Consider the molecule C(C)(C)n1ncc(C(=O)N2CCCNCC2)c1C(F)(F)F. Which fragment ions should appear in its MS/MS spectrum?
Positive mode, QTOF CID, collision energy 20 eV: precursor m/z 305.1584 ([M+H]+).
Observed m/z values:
163.012; 8 (C5H2F3N2O+)
205.059; 49 (C8H8F3N2O+)
262.117; 18 (C11H15F3N3O+)
265.147; 3 (C13H18FN4O+)
285.153; 54 (C13H19F2N4O+)
305.159; 100 (C13H20F3N4O+)
